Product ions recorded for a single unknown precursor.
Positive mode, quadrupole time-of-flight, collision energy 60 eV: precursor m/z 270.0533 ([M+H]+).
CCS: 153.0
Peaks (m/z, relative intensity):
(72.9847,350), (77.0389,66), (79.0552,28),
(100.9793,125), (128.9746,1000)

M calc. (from [M+H]+): 270.0533 - 1.0073 = 269.0460 Da
35 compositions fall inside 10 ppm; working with C12H12ClNO4 (+2.0 ppm; RDBE 7).
Annotated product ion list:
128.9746 C5H2ClO2+, loss of C7H11NO2
100.9793 C4H2ClO+, loss of C8H11NO3
77.0389 C6H5+, loss of C6H8ClNO4
72.9847 C3H2Cl+, loss of C9H11NO4
Which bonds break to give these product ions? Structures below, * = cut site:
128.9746 *C(=O)c1ccc(Cl)o1
100.9793 *c1ccc(Cl)o1
Taken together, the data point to Clc1ccc(C(=O)N2C3CCC2C(C(=O)O)C3)o1 (C12H12ClNO4).
